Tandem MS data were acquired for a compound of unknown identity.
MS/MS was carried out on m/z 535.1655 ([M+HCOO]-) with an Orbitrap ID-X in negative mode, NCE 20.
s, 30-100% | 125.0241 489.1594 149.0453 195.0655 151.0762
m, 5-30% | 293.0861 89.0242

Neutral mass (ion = [M+HCOO]-): 535.1655 - 44.9982 = 490.1673 Da.
We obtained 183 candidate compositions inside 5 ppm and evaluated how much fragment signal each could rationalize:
C18H22N10O7 0.0 ppm, 100%
C22H31FO9S 0.0 ppm, 100%
C27H32Cl2O4 -1.0 ppm, 100%
C21H30O13 -2.7 ppm, 100%
Coverage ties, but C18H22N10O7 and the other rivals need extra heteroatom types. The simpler C21H30O13 is right (-2.7 ppm; RDBE 7).
Can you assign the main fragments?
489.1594 C21H29O13-, loss of formic acid from the adduct (CH2O2)
293.0861 C11H17O9-, loss of C11H14O6
195.0655 C10H11O4-, loss of C12H20O11
151.0762 C9H11O2-, loss of C13H20O13
149.0453 C5H9O5-, loss of C17H22O10
125.0241 C6H5O3-, loss of C16H26O12
89.0242 C3H5O3-, loss of C19H26O12
Explained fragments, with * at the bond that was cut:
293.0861 *C1OC(COC2OCC(O)(CO)C2O)C(O)C(O)C1O
195.0655 *OC1OC=C2C(=O)OCCC2C1C=C
151.0762 *C=C1C(=O)OCCC1C(*)C=C
149.0453 *OC1OCC(O)(CO)C1O
Matched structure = 6'-O-beta-D-Apiofuranosylsweroside, C21H30O13, C=CC1C(OC2OC(COC3OCC(O)(CO)C3O)C(O)C(O)C2O)OC=C2C(=O)OCCC21
Superclass/class: Organic oxygen compounds > Organooxygen compounds > Carbohydrates and carbohydrate conjugates
Typical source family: Caprifoliaceae
